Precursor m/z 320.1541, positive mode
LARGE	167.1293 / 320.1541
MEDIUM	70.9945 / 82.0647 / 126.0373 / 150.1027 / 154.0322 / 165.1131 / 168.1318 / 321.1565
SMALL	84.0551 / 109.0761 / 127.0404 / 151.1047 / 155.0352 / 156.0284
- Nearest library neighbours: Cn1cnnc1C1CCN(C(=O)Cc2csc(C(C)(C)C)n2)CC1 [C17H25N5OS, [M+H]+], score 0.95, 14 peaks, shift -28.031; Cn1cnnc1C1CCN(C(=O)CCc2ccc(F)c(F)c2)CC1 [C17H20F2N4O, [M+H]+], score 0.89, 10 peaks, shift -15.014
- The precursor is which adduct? [M+H]+
- What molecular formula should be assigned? C15H21N5OS
- What's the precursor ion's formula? C15H22N5OS+
- Suggested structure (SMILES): CCc1nc(CC(=O)N2CCC(c3nncn3C)CC2)cs1
- MS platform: Bruker timsTOF Pro 2
- Energy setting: stepped 20/40/60 eV
- Collision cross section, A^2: 167.5
